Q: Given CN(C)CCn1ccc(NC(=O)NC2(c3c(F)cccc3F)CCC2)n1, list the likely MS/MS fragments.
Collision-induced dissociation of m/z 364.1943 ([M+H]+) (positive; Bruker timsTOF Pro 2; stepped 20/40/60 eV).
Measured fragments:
72.0818 40% (C4H10N+) | 127.0360 78% (C7H5F2+) | 139.0359 4% (C8H5F2+) | 147.0611 2% | 167.0673 28% (C10H9F2+) | 198.1358 100% (C8H16N5O+) | 364.1950 43% (C18H24F2N5O+)
